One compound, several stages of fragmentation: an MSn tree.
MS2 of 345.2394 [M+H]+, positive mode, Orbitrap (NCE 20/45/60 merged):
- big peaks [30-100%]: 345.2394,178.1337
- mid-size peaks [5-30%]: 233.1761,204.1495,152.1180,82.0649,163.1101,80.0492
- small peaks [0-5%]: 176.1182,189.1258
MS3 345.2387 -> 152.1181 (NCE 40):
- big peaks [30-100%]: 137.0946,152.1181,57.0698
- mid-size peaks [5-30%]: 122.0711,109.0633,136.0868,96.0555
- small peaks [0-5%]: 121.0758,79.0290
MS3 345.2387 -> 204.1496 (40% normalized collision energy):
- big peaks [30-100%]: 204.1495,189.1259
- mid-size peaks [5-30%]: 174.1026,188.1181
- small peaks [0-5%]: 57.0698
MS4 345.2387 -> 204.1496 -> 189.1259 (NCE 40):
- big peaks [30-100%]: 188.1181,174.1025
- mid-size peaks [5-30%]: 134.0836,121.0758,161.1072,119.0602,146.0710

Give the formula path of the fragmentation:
C18H29N6O+ -(C10H15N3O)-> C8H14N3+
C18H29N6O+ -(C6H11N3O)-> C12H18N3+ -(CH3)-> C11H15N3+
Formula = C18H28N6O
Smiles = CC(C)c1noc(CN2CCN(c3ccc(C(C)(C)C)nn3)CC2)n1
